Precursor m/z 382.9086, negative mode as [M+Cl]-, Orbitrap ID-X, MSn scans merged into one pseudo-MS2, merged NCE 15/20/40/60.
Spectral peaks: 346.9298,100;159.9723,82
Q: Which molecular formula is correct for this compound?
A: C13H8Cl4N2O
Q: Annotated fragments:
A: 159.9723 C6H4Cl2N-
Q: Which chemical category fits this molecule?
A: Benzene and substituted derivatives / N-phenylureas
Q: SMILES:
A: O=C(Nc1cc(Cl)cc(Cl)c1)Nc1cc(Cl)cc(Cl)c1
Q: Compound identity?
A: 1,3-bis(3,5-dichlorophenyl)urea
